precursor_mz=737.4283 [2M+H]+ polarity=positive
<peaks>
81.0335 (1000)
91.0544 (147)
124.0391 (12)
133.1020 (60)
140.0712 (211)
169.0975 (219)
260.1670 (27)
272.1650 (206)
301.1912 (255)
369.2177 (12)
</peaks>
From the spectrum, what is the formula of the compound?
C22H28N2O3
What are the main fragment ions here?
301.1912 C18H25N2O2+; 272.1650 C17H22NO2+; 169.0975 C8H13N2O2+; 140.0712 C7H10NO2+; 81.0335 C5H5O+
Structure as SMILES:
C(CC)(Cc1ccccc1)N(CC)C(=O)C1CC(=O)N(Cc2ccco2)C1
Which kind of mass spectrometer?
Bruker timsTOF Pro 2
CE:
60 eV
CCS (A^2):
269.1
